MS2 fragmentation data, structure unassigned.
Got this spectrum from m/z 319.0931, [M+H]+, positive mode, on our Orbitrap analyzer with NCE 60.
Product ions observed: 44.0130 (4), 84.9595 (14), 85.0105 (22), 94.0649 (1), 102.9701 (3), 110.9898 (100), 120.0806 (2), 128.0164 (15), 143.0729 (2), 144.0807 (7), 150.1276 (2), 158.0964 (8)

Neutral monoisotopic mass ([M+H]+): 319.0931 - 1.0073 = 318.0858 Da
Candidates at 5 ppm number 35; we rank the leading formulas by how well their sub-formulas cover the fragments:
C16H18N2OS2 -0.7 ppm, 91%
C13H16F2N2O3S +2.7 ppm, 91%
C13H19FN2O2S2 -4.3 ppm, 91%
Result: C16H18N2OS2 (-0.7 ppm, RDBE 9). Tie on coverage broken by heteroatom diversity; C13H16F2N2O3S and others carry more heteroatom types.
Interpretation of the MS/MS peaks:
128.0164 C5H6NOS+, loss of C11H13NS
110.9898 C5H3OS+, loss of C11H16N2S
85.0105 C4H5S+, loss of C12H14N2OS
44.0130 CH2NO+, loss of C15H17NS2
These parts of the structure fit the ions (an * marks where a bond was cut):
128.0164 *NC(=O)c1cccs1
110.9898 *C(=O)c1cccs1
85.0105 *c1cccs1
The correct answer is N-(2-sec-butylphenyl)-N'-(2-thienylcarbonyl)thiourea, C16H18N2OS2, SMILES CCC(C)c1ccccc1NC(=S)NC(=O)c1cccs1.
